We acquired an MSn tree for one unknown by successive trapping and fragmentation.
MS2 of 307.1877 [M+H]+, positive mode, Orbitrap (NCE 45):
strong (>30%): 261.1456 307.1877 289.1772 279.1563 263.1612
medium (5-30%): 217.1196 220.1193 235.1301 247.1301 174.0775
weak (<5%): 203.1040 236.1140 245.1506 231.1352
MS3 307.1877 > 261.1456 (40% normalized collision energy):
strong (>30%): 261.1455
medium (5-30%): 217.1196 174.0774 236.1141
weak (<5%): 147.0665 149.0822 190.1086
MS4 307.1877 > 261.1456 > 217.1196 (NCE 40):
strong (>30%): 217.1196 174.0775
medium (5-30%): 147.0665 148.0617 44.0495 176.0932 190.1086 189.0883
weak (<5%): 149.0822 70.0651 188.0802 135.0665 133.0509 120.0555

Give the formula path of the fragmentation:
C14H23N6O2+ -(C2H6O)-> C12H17N6O+ -(C2H4O)-> C10H13N6+
Q: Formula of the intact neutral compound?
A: C14H22N6O2
Q: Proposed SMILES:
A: C1CN(c2nc(N(CC)CCO)nc3c2cnn3C)CCO1
